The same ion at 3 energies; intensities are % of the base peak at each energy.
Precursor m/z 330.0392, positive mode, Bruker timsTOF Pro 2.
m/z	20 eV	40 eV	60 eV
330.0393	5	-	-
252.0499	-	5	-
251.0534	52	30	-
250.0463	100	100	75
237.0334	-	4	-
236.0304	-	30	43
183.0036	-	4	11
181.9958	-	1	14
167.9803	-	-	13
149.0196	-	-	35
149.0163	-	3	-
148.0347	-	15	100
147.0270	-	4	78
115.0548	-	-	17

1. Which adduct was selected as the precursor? [M+H]+
2. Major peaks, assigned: 250.0463 C13H13ClNS+, 236.0304 C12H11ClNS+
3. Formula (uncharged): C14H16ClNO2S2
4. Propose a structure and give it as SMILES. Cc1sc(C(C)(C)S(C)(=O)=O)nc1-c1ccc(Cl)cc1
